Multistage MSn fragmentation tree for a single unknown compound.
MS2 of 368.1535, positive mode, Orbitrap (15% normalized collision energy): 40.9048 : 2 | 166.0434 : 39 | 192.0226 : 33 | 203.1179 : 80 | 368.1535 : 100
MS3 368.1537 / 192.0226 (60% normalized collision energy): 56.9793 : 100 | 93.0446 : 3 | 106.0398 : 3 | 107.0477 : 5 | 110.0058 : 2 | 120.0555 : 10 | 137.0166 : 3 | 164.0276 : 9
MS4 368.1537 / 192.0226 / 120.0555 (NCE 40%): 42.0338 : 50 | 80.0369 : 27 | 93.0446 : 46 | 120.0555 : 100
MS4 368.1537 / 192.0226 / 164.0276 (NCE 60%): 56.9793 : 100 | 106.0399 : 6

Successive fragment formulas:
C19H22N5OS+, minus C11H16N2 gives C8H6N3OS+, minus CO gives C7H6N3S+
Which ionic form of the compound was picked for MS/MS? [M+H]+. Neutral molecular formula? C19H21N5OS. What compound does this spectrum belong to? 1-[(3R,4R)-1-[2-(1-methyl-1H-pyrazol-4-yl)-1,3-thiazole-5-carbonyl]-4-phenylpyrrolidin-3-yl]methanamine. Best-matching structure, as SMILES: C1C(c2ccccc2)C(CN)CN1C(=O)c1cnc(-c2cnn(C)c2)s1.
